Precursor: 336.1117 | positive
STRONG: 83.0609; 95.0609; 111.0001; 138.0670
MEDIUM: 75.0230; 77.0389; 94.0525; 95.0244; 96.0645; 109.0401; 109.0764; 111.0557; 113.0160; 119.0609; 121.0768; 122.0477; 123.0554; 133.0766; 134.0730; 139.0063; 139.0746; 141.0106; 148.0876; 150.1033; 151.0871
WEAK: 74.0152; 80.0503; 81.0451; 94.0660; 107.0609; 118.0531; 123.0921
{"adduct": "[M+H]+", "formula": "C16H18ClN3O3", "fragments": "151.0871 C8H11N2O+; 138.0670 C6H8N3O+; 113.0160 C6H6Cl+; 111.0001 C6H4Cl+; 109.0401 C5H5N2O+; 95.0609 C5H7N2+; 83.0609 C4H7N2+; 77.0389 C6H5+", "diagnostic_ions": "77.0389 = phenyl", "smiles": "Cn1nccc1C1OCCC1NC(=O)COc1ccc(Cl)cc1", "instrument": "Bruker timsTOF Pro 2", "collision_energy": "60 eV", "ccs": "180.1"}
